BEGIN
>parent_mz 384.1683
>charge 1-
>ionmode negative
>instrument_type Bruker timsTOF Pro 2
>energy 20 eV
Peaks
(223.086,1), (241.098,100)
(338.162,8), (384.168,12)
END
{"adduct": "[M+HCOO]-", "candidate_formulas": "C15H30FNO2S2 (-0.3 ppm), C18H21N5O2 (+1.7 ppm), C10H26ClN9S (-5.7 ppm); 33 CHNOPSFCl formulas within 10 ppm", "formula": "C18H21N5O2", "precursor_ion": "C19H22N5O4-", "fragments": "338.162 C18H20N5O2-, 241.098 C14H13N2O2-", "smiles": "Cc1cc(C#N)ccc1C(=O)N1CCCC(O)(Cc2nncn2C)C1"}
